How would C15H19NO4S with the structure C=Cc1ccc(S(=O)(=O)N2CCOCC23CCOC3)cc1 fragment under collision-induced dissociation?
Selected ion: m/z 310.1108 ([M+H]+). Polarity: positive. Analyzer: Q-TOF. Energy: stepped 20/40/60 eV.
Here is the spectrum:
(77.0388, 52) (C6H5+), (80.0497, 5) (C5H6N+), (82.0656, 12) (C5H8N+), (83.0495, 74) (C5H7O+),
(96.0804, 5) (C6H10N+), (98.0603, 4) (C5H8NO+), (103.0544, 100) (C8H7+), (108.0805, 4) (C7H10N+),
(126.0916, 73) (C7H12NO+), (131.0604, 5), (167.0165, 34) (C8H7O2S+), (210.0581, 66) (C10H12NO2S+),
(212.0539, 4), (215.0863, 10), (240.0690, 4) (C11H14NO3S+), (241.0903, 6),
(242.0963, 18), (260.1077, 5) (C15H18NOS+), (272.1076, 29), (310.1106, 32) (C15H20NO4S+)
Ion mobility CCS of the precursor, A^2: 166.0
